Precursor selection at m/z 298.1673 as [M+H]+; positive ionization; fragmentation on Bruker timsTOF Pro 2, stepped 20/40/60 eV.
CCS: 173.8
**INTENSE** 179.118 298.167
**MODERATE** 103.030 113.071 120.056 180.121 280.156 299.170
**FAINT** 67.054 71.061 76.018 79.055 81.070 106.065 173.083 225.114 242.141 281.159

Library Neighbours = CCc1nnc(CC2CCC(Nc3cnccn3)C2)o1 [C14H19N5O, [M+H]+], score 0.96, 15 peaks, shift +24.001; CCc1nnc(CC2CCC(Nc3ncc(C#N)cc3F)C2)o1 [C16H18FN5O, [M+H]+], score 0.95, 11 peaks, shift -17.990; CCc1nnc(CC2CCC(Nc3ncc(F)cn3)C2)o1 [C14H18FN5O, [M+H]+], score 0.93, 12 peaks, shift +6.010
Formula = C16H19N5O
Smiles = CCc1nnc(CC2CCC(Nc3ccc(C#N)cn3)C2)o1
Name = 6-{[(1S,3R)-3-[(5-ethyl-1,3,4-oxadiazol-2-yl)methyl]cyclopentyl]amino}pyridine-3-carbonitrile
